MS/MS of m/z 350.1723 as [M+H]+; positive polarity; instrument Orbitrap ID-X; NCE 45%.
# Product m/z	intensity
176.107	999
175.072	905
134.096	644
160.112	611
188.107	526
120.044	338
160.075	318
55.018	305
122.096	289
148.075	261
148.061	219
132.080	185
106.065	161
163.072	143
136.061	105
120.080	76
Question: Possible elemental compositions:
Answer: C10H20F5N7O (+0.2 ppm), C18H19N7O (-0.2 ppm), C18H27N3S2 (+1.1 ppm), C23H21F2N (+2.3 ppm), C15H20FN7O2 (-3.5 ppm); 24 CHNOPSFCl formulas within 5 ppm
Question: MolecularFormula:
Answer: C18H19N7O
Question: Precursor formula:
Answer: C18H20N7O+
Question: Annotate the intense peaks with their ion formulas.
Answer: 188.107 C12H14NO+; 176.107 C11H14NO+; 175.072 C7H7N6+; 160.112 C11H14N+; 160.075 C10H10NO+; 134.096 C9H12N+; 120.044 C7H6NO+; 55.018 C3H3O+
Question: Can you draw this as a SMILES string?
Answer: CCN(C(=O)C1CN(c2cc(-n3cncn3)ncn2)C1)c1ccccc1
